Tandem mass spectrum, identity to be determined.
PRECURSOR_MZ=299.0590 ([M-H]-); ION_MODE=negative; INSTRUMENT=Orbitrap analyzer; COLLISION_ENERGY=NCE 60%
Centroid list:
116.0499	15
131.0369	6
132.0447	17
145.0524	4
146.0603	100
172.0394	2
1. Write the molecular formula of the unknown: C16H13ClN2O2
2. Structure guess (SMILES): Cc1cccc2c(CC(=O)Nc3ccc(Cl)cc3)noc12
